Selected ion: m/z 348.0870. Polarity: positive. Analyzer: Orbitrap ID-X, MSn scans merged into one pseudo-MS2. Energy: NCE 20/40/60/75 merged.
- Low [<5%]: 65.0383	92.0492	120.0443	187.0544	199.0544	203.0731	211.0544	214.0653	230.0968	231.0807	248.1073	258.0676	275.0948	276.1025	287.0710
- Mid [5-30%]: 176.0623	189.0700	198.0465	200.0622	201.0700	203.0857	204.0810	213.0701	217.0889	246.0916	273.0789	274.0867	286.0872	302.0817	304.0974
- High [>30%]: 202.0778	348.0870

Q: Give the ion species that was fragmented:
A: [M+H]+
Q: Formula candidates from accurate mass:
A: C13H13N7O3S (-1.0 ppm), C20H13NO5 (+1.0 ppm), C10H19F2N3O4S2 (+3.5 ppm), C14H14N5O4P (+4.0 ppm); 46 CHNOPSFCl formulas within 5 ppm
Q: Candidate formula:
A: C20H13NO5
Q: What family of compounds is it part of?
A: 1-benzopyrans
Q: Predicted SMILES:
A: Nc1ccc2c(c1)C(=O)OC21c2ccc(O)cc2Oc2cc(O)ccc21
Q: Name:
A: 5-Aminofluorescein
